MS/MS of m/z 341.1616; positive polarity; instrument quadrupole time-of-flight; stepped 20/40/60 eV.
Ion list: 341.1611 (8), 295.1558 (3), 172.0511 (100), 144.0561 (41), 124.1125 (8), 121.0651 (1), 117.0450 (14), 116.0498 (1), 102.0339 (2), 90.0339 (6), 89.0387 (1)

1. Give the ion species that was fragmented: [M+H]+
2. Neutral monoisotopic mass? 340.1535
3. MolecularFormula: C18H20N4O3
4. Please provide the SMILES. c1(C(=O)N2C(C(=O)O)CC3CCCCC32)ccc(-c2ncn[nH]2)cc1
